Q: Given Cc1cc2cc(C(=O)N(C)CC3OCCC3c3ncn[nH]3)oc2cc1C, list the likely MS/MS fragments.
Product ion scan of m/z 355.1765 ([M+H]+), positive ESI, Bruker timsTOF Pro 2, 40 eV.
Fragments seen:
204.1029 5 C12H14NO2+
173.0604 100 C11H9O2+
152.0827 27 C7H10N3O+
150.0675 8 C7H8N3O+
147.0816 2 C10H11O+
134.0724 3 C7H8N3+
124.0876 7 C6H10N3+
122.0723 17 C6H8N3+
117.0706 8 C9H9+
115.0551 2 C9H7+
110.0720 6 C5H8N3+
